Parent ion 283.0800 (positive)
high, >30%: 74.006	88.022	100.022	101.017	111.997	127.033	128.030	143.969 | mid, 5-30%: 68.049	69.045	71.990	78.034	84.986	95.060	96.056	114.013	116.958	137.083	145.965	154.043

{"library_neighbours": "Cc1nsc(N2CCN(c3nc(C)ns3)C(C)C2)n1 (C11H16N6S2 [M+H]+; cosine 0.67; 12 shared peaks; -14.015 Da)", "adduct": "[M+H]+", "formula": "C10H14N6S2", "fragments": "127.033 C5H7N2S+, 111.997 C3H2N3S+, 101.017 C3H5N2S+", "smiles": "CCc1nsc(N2CCN(c3ncns3)CC2)n1", "instrument": "Bruker timsTOF Pro 2", "collision_energy": "60 eV", "ccs": "164.0"}
